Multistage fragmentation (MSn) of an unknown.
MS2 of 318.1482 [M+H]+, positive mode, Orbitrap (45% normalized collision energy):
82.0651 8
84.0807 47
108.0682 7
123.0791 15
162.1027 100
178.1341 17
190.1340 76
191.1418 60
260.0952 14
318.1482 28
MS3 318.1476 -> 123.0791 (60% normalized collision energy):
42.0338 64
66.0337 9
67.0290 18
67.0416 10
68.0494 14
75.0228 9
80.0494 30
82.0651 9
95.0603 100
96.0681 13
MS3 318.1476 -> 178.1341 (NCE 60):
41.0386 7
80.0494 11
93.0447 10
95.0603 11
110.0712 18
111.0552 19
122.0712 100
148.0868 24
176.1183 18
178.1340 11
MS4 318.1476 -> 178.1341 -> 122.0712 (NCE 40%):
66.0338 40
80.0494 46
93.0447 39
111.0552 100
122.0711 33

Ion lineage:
C16H21ClN5+ -(C10H12ClN2)-> C6H9N3+
C16H21ClN5+ -(C6H5ClN2)-> C10H16N3+ -(C4H8)-> C6H8N3+
So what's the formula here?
C16H20ClN5
Write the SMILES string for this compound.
N1(c2nc(C)cc(CNc3ccc(Cl)cn3)n2)CCCCC1
